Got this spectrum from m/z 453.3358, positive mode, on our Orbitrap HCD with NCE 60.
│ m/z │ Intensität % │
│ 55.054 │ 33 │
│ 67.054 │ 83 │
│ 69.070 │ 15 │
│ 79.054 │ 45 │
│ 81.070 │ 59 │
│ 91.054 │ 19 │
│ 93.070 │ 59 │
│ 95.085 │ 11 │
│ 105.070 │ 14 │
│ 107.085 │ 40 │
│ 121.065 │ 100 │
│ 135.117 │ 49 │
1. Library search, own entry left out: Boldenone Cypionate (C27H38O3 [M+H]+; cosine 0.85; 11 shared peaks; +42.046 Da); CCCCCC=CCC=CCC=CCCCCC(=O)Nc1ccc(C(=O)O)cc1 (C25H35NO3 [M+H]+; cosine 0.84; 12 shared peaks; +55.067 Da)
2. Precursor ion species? [M+H]+
3. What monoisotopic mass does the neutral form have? 452.3290
4. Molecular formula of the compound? C30H44O3
5. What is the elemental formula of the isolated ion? C30H45O3+
6. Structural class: Lipids and lipid-like molecules > Steroids and steroid derivatives > Steroid esters
7. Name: Boldenone undecylenate
8. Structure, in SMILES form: C(CCCCCCCC=C)C(=O)OC1CCC2C3CCC4=CC(=O)C=CC4(C)C3CCC12C
